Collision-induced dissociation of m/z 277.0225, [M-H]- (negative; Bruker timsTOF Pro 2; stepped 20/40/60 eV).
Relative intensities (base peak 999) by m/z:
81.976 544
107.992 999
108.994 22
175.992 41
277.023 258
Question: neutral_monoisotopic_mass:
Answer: 278.0296
Question: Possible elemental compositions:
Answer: C12H16Cl2OS (-0.4 ppm), C11H10N4OS2 (+0.6 ppm), C9H14Cl2F2O3 (+3.5 ppm), C10H6N4O6 (+3.7 ppm), C8H17ClFO3PS (-3.9 ppm); 55 CHNOPSFCl formulas within 10 ppm
Question: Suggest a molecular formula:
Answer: C11H10N4OS2
Question: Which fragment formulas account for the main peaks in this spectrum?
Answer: 107.992 C5H2NS-, 81.976 C3NS-
Question: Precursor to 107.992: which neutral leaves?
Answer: C6H7N3OS
Question: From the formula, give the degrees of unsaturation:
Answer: 9
Question: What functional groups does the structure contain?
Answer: amide, nitrile, thiophene
Question: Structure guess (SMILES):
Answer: CCCc1nnc(NC(=O)c2sccc2C#N)s1
